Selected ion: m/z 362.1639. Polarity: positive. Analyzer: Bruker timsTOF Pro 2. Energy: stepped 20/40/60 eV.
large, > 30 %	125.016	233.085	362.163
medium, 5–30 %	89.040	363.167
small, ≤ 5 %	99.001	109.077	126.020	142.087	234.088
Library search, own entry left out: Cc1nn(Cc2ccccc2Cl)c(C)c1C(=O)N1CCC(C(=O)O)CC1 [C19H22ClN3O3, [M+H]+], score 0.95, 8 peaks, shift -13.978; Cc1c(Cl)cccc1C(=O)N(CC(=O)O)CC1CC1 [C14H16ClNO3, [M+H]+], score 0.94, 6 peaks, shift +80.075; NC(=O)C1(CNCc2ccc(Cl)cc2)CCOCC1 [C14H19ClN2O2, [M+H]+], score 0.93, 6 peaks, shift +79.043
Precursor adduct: [M+H]+
Predicted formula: C19H24ClN3O2
Which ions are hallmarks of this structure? 125.016 = chlorobenzyl
Q: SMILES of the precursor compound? Cc1nn(Cc2ccccc2Cl)c(C)c1CN(C)C(=O)C1CCCO1
Record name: N-({1-[(2-chlorophenyl)methyl]-3,5-dimethyl-1H-pyrazol-4-yl}methyl)-N-methyloxolane-2-carboxamide
